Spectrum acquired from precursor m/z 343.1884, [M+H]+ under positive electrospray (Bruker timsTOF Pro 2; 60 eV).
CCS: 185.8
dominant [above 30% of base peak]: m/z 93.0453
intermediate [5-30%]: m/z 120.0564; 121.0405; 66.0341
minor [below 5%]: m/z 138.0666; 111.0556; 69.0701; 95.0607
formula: C17H22N6O2
smiles: Cc1cnc(C(=O)NCC(NC(=O)c2cnc(C)cn2)C(C)C)cn1
